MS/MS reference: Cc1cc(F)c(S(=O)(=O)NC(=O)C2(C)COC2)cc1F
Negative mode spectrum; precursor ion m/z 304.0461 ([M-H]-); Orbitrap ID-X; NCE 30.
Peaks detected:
139.020:100 284.040:63[C12H11FNO4S-] 304.046:24[C12H12F2NO4S-] 220.078:9 123.025:9 143.031:9 254.029:7[C11H9FNO3S-] 149.028:4
